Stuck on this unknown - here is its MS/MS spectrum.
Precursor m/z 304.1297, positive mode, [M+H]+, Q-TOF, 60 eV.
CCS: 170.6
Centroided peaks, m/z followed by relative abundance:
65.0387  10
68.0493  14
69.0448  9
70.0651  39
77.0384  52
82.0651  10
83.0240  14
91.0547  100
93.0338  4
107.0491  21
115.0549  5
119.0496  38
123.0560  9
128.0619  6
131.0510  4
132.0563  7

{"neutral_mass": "303.1219", "precursor_ion": "C15H18N3O4+", "fragments": "119.0496 C8H7O+; 107.0491 C7H7O+; 91.0547 C7H7+; 83.0240 C3H3N2O+; 82.0651 C5H8N+; 77.0384 C6H5+; 70.0651 C4H8N+; 68.0493 C4H6N+", "diagnostic_ions": "77.0384 = phenyl, 70.0651 = pyrrolinium (proline/pyrrolidine immonium)", "formula": "C15H17N3O4", "smiles": "C(C(=O)N1CCC(Oc2ccccc2)C1)n1nc(C)oc1=O"}
